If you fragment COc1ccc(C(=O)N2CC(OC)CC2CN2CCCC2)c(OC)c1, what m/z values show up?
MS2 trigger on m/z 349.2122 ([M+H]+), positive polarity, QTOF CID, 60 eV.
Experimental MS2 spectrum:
big peaks [30-100%] at m/z 165.056.
mid-size peaks [5-30%] at m/z 122.037, 150.032, 135.045, 151.039, 77.040, 107.014, 232.098.
